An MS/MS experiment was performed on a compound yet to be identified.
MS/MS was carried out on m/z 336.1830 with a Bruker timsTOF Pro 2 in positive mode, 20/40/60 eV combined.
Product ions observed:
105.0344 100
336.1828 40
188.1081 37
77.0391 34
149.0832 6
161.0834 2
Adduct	[M+H]+
Formula	C19H21N5O
Smiles	CN(c1ncnn2cccc12)C1CCN(C(=O)c2ccccc2)CC1
